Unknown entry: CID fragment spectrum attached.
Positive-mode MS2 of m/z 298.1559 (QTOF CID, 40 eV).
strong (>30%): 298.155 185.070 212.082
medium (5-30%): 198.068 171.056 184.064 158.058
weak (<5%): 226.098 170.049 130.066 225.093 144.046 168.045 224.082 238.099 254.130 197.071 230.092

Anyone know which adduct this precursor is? [M+H]+
Which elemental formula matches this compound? C17H19N3O2
Does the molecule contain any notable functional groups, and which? aniline nitrogen; benzene ring; morpholine; furan; pyrimidine
Output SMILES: CC(C)C1CN(c2ncnc3c2oc2ccccc23)CCO1
